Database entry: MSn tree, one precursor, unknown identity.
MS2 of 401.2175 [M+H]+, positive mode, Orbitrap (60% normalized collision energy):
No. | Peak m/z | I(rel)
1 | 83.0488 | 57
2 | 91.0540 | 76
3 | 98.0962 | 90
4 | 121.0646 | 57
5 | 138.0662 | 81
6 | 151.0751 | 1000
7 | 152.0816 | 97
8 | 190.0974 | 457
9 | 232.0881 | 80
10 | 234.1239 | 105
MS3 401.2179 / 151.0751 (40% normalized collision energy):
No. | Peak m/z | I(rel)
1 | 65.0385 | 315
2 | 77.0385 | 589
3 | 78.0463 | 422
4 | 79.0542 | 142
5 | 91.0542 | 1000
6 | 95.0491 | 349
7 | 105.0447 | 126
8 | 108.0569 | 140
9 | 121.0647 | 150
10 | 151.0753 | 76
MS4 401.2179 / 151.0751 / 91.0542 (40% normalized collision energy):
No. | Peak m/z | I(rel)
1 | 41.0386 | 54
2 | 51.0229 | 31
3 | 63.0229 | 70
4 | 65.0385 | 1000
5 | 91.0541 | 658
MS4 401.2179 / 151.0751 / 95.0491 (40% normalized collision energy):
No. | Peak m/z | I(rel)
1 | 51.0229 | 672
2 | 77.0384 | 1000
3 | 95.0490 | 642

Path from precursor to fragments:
C21H29N4O4+, minus C12H18N4O2 gives C9H11O2+, minus C2H4O2 gives C7H7+
C21H29N4O4+, minus C12H18N4O2 gives C9H11O2+, minus C3H4O gives C6H7O+
Chemical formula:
C21H28N4O4
What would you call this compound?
N-[(3,5-DIMETHOXYPHENYL)METHYL]-2-[1-(2-METHOXYPYRIMIDIN-4-YL)PIPERIDIN-4-YL]ACETAMIDE
Candidate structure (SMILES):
C(C(=O)NCc1cc(OC)cc(OC)c1)C1CCN(c2ccnc(OC)n2)CC1
